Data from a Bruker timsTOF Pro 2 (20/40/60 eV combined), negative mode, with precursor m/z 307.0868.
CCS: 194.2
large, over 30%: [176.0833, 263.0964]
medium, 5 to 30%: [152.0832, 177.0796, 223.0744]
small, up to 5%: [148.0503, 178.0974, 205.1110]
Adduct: [M-H]-
Formula: C13H16N4O3S
Groups: carboxylic acid; amide; pyrazole; thiazole
Smiles: O=C(NCCc1nc(C(=O)O)cs1)c1cc(C)nn1CC
